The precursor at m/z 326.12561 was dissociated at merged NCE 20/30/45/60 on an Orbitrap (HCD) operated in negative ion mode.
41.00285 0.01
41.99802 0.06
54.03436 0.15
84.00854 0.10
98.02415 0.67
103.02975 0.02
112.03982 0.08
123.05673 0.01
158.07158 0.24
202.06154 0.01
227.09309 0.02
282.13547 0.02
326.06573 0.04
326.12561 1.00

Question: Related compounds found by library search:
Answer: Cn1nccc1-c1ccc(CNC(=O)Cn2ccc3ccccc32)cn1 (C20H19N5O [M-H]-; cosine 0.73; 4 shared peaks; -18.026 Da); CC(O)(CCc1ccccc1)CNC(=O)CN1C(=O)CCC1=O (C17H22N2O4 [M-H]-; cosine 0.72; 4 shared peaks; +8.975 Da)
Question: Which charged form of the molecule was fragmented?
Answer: [M-H]-
Question: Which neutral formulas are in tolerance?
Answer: C16H17N5O3 (-0.8 ppm), C13H21ClF3N3O (+1.1 ppm), C16H20ClF2N3 (+4.6 ppm); 21 CHNOPSFCl formulas within 5 ppm
Question: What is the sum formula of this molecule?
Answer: C16H17N5O3
Question: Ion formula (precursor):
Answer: C16H16N5O3-
Question: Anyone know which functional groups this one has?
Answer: amide, imide, pyridine, pyrazole
Question: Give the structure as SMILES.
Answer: Cn1nc(-c2cccnc2)cc1CNC(=O)CN1C(=O)CCC1=O
